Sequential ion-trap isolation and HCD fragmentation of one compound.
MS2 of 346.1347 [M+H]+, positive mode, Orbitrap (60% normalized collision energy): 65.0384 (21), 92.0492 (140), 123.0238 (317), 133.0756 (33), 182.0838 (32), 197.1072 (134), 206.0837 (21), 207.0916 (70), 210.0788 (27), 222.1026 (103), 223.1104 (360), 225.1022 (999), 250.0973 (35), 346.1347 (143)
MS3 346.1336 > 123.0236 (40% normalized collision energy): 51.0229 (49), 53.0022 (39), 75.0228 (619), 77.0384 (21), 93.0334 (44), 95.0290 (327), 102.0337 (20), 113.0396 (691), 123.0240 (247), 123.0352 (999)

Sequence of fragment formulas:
C21H17FN3O+ -(C14H13N3)-> C7H4FO+
{"formula": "C21H16FN3O", "smiles": "Cc1cc(-c2nc3ccccc3[nH]2)ccc1NC(=O)c1ccccc1F"}
